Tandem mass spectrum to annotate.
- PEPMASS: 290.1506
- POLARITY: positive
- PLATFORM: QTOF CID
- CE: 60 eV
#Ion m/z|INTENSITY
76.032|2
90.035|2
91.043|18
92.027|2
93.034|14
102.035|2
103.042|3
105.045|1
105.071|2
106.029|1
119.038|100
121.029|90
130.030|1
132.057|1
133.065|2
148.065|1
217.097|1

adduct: [M+H]+
neutral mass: 289.1426
precursor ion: C15H20N3O3+
fragments: 93.034 C6H5O+
formula: C15H19N3O3
rdbe: 8
groups: amide, benzene ring
smiles: CC(C)Oc1ccc(-c2nonc2NC(=O)C(C)C)cc1
name: 2-methyl-N-{4-[4-(propan-2-yloxy)phenyl]-1,2,5-oxadiazol-3-yl}propanamide
